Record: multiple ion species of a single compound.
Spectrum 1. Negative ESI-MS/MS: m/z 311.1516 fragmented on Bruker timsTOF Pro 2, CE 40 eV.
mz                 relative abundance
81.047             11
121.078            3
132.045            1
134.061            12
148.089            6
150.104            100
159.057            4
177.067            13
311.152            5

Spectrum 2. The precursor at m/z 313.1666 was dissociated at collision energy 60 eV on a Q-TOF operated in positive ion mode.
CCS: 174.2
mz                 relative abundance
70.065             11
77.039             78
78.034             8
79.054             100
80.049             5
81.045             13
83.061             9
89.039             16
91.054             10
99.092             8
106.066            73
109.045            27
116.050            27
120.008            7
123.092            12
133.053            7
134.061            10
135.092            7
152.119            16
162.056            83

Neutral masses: 312.1589 from 311.1516 as [M-H]-; 312.1593 from 313.1666 as [M+H]+.
Chemical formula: C17H20N4O2
Assign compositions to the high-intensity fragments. from the [M-H]- precursor, 177.067 C9H9N2O2-, 150.104 C8H12N3-, 148.089 C8H10N3-, 134.061 C8H8NO-, 81.047 C4H5N2-
Which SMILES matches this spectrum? O=C(c1ccc(C2CC2)nc1O)N1CCCC(c2ccn[nH]2)C1
